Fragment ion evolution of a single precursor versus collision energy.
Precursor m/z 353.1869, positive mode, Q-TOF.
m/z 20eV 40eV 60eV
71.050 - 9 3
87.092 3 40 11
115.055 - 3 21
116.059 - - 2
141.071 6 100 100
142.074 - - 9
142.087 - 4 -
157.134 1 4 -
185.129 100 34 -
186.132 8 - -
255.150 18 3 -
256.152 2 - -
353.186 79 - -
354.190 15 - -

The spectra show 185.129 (C9H17N2O2+) as the strongest signal at low energy, with 141.071 (C11H9+) taking its place at high energy.
Question: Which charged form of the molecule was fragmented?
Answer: [M+H]+
Question: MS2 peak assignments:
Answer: 255.150 C16H19N2O+, 185.129 C9H17N2O2+, 141.071 C11H9+, 87.092 C4H11N2+
Question: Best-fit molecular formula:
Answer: C21H24N2O3
Question: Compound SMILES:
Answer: O=C(Cc1cccc2ccccc12)N1CCN(C(=O)C2CCCO2)CC1
